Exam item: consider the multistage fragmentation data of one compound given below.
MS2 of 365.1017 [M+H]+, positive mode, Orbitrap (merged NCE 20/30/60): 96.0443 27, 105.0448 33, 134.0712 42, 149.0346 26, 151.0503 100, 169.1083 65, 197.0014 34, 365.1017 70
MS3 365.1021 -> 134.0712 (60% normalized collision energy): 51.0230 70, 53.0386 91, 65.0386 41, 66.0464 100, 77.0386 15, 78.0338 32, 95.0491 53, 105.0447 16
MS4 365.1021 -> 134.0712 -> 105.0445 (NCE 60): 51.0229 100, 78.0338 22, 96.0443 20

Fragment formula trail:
C14H17N6O4S+ -(C7H9N3O4S)-> C7H8N3+ -(CH3N)-> C6H5N2+
{"formula": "C14H16N6O4S", "smiles": "n1[nH]c(CNS(=O)(=O)c2ccc3[nH]c(=O)[nH]c3c2)nc1C1CCCO1"}
